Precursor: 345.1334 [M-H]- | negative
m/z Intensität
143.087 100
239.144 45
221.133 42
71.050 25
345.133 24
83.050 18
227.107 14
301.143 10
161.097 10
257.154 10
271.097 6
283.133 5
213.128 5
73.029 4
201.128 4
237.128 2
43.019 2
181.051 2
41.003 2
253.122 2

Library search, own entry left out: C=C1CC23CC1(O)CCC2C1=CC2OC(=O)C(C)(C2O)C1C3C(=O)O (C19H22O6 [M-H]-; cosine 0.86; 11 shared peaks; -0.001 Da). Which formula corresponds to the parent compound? C19H22O6. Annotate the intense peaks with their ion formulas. 239.144 C17H19O-; 221.133 C17H17-; 143.087 C11H11-. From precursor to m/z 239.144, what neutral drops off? C2H2O5. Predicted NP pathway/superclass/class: Terpenoids; Diterpenoids. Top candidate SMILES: C=C1CC23CC1(O)CCC2C12C=CC(O)C(C)(C(=O)O1)C2C3C(=O)O. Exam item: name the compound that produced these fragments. Gibberellins. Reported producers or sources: Prunus persica, Prunus davidiana, Prunus cerasus and 22 more. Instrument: Orbitrap ID-X. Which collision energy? 30% (normalized).
